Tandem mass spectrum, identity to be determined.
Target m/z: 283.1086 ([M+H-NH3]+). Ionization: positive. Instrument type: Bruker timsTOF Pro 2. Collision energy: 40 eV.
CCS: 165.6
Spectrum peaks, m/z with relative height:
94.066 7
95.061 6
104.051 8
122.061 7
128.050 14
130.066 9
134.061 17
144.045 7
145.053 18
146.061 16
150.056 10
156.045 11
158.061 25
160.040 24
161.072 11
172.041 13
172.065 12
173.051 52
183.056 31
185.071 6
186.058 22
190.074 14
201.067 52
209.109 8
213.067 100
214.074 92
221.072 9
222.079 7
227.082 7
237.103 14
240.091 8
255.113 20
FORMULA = C16H17N3O3
NAME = N-(2-carbamoyl-3-methylphenyl)-2-(cyclopropylmethyl)-1,3-oxazole-4-carboxamide
SMILES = Cc1cccc(NC(=O)c2coc(CC3CC3)n2)c1C(N)=O
